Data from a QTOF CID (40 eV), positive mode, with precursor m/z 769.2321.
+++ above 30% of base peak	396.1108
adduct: [2M+Na]+
formula: C17H19N5O3S
